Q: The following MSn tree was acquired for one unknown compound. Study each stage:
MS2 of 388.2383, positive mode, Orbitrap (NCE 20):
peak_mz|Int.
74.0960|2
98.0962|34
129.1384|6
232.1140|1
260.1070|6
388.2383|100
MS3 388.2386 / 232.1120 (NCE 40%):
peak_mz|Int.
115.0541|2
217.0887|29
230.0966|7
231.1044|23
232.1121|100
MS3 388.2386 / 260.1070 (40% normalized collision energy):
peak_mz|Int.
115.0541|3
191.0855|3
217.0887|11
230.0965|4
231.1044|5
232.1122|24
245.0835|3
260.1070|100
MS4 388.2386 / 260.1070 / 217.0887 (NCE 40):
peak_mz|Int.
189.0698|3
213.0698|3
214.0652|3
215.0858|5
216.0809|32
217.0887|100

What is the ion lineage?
C25H30N3O+, minus C8H16N2O gives C17H14N+
C25H30N3O+, minus C7H16N2 gives C18H14NO+, minus C2H3O gives C16H11N+
Adduct	[M+H]+
Formula	C25H29N3O
Smiles	Cc1nc2ccccc2c(-c2ccccc2)c1CC(=O)N(C)C1CCN(C)CC1
